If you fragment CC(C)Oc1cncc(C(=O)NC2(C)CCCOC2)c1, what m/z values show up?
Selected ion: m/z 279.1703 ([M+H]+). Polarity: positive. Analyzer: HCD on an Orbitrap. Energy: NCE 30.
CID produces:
> 237.123 | 100 C12H17N2O3+
> 139.050 | 25 C6H7N2O2+
> 279.170 | 11 C15H23N2O3+
> 99.080 | 9 C6H11O+
> 57.033 | 3 C3H5O+
